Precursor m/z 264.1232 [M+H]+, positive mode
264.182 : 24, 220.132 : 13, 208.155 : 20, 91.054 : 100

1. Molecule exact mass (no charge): 263.1158
2. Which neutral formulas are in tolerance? C14H17NO4 (+0.6 ppm), C7H17N7O2S (-2.0 ppm), C7H14F5N5 (-3.9 ppm); 8 CHNOPSFCl formulas within 5 ppm
3. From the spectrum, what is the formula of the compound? C14H17NO4
4. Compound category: Benzene and substituted derivatives
5. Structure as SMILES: O=C(O)C1CCCCN1C(=O)OCc1ccccc1
6. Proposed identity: (S)-1-N-Cbz-Pipecolinic acid
7. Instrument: Orbitrap ID-X
8. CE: merged NCE 20/30/60
